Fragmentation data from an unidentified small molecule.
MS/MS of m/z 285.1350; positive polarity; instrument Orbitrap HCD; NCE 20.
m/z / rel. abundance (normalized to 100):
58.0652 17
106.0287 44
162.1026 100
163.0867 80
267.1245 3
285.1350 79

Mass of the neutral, [M+H]+ basis: 285.1350 - 1.0073 = 284.1277 Da
Formula: C15H16N4O2, +1.4 ppm, RDBE 10 (one of 12 candidates at 5 ppm).
Taking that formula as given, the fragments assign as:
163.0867 C9H11N2O+, loss of C6H6N2O
162.1026 C9H12N3+, loss of C6H5NO2
106.0287 C6H4NO+, loss of C9H13N3O
58.0652 C3H8N+, loss of C12H9N3O2
Compound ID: Nicaraven; molecular formula C15H16N4O2; SMILES CC(CNC(=O)c1cccnc1)NC(=O)c1cccnc1
Class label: Pyridines and derivatives / Pyridinecarboxylic acids and derivatives
